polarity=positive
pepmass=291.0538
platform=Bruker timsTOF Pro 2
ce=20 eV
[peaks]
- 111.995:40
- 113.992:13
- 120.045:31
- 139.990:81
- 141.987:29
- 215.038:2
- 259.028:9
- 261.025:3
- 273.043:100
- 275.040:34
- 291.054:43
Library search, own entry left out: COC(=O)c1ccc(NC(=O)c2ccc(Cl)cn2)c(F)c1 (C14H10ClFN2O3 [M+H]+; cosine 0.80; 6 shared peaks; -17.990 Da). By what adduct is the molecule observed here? [M+H]+. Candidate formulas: C7H10F4N4O2S (+1.6 ppm), C14H11ClN2O3 (+2.4 ppm), C11H15ClN2O3S (-9.2 ppm), C7H7F5N4O3 (+9.3 ppm), C13H8F2N4S (+9.5 ppm); 62 CHNOPSFCl formulas within 10 ppm. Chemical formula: C14H11ClN2O3. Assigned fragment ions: 273.043 C14H10ClN2O2+; 259.028 C13H8ClN2O2+; 139.990 C6H3ClNO+; 120.045 C7H6NO+; 111.995 C5H3ClN+. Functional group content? ester; amide; methoxy; benzene ring; pyridine; aryl chloride. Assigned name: methyl 4-(4-chloropyridine-2-amido)benzoate. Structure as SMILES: COC(=O)c1ccc(NC(=O)c2cc(Cl)ccn2)cc1.
